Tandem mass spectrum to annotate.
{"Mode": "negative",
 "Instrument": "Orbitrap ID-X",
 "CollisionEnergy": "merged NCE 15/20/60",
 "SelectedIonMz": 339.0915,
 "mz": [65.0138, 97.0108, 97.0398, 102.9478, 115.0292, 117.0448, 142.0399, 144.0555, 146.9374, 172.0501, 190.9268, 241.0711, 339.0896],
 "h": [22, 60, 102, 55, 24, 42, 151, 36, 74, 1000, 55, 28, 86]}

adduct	[M-H]-
formula	C17H16N4O2S
smiles	n1c(-c2ccco2)cc2n(CCNC(=O)c3cc(C)cs3)ccn12
